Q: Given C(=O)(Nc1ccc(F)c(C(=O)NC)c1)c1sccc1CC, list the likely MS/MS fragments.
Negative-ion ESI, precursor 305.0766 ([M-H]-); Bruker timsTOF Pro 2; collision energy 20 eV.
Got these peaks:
mz	Height	label
111.0274	188	C6H7S-
136.0206	1000	C7H3FNO-
193.0415	758	C9H6FN2O2-
305.0769	952	C15H14FN2O2S-
CCS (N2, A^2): 173.7
